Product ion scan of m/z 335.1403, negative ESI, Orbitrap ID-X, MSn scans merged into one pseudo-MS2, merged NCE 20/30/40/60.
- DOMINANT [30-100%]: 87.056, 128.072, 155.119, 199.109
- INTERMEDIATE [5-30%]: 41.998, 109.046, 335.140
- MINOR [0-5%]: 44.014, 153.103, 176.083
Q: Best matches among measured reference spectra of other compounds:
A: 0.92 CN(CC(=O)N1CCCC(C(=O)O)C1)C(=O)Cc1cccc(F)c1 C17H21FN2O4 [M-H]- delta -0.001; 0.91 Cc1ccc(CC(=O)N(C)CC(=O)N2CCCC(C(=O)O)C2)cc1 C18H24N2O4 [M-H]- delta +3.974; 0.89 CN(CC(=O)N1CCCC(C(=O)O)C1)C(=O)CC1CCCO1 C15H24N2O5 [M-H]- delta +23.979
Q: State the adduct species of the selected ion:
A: [M-H]-
Q: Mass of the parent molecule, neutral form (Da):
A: 336.1485
Q: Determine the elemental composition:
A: C17H21FN2O4
Q: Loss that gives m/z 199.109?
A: C8H5FO
Q: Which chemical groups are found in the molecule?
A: carboxylic acid, amide, benzene ring, piperidine, aryl fluoride
Q: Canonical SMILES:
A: c1(F)ccccc1CC(=O)N(C)CC(=O)N1CCCC(C(=O)O)C1
